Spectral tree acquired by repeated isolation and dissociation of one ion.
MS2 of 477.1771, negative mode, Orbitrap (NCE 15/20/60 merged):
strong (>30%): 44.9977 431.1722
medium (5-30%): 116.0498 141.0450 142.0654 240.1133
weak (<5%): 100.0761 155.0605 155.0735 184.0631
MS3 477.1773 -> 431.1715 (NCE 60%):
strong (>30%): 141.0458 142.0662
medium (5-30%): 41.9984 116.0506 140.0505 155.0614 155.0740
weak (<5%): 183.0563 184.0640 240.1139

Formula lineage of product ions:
C25H25N4O6- -(CH2O2)-> C24H23N4O4-
What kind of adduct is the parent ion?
[M+HCOO]-
Determine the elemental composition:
C24H24N4O4
Enter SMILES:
CC(C)Cc1nnc(-c2cc3ccccc3n2CC(=O)NCc2ccc3c(c2)OCO3)o1
